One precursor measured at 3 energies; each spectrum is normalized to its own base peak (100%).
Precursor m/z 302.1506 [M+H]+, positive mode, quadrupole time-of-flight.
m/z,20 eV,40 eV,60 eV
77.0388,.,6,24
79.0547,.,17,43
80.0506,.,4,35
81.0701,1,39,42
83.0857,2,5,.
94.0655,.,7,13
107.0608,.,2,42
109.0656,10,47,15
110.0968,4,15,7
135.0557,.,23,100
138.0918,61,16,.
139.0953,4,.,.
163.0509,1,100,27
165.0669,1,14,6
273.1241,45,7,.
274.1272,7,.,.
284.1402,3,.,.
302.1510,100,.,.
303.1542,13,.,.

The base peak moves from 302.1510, C16H20N3O3+, at the lowest energy to 135.0557, C7H7N2O+, at the highest.
Anyone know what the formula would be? C16H19N3O3. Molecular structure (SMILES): O=C1COc2cc(NC(=O)C3CC34CCNCC4)ccc2N1. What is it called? N-(3-oxo-3,4-dihydro-2H-1,4-benzoxazin-7-yl)-6-azaspiro[2.5]octane-1-carboxamide.
